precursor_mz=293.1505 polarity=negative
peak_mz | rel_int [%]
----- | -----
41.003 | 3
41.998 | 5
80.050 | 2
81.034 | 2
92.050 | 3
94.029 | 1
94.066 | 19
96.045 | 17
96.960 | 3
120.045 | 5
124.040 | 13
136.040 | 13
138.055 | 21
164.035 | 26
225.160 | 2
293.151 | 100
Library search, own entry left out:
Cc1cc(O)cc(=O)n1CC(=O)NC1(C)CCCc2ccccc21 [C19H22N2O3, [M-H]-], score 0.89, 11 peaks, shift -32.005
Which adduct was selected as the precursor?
[M-H]-
Neutral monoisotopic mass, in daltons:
294.1580
Formulas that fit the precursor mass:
C13H24F2N2OS (+0.1 ppm), C15H22N2O4 (-0.6 ppm), C16H23FN2S (+4.0 ppm), C12H23FN2O5 (-4.5 ppm), C8H19FN8O3 (+4.6 ppm); 10 CHNOPSFCl formulas within 5 ppm
Molecular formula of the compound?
C15H22N2O4
Which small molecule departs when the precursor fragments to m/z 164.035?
C7H15NO
Count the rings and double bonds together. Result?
6
Output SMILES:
CCC1(NC(=O)Cn2c(C)cc(O)cc2=O)CCOCC1
Which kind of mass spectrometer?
Orbitrap ID-X
Which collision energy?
stepped or merged NCE 20/45/60
